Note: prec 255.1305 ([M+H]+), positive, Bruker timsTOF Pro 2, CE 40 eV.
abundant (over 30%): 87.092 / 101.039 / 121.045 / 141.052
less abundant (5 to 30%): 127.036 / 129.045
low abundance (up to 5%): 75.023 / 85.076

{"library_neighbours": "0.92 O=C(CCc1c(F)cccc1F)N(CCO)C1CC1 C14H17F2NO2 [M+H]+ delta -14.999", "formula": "C13H16F2N2O", "fragments": "141.052 C8H7F2+, 127.036 C7H5F2+, 121.045 C8H6F+, 101.039 C8H5+, 87.092 C4H11N2+, 85.076 C4H9N2+, 75.023 C6H3+", "smiles": "O=C(CCc1cc(F)ccc1F)N1CCNCC1"}
